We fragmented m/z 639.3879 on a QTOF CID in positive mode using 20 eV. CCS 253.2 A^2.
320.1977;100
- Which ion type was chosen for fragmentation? [2M+H]+
- Neutral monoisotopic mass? 319.1896
- Which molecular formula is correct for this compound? C17H25N3O3
- Assigned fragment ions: 320.1977 C17H26N3O3+
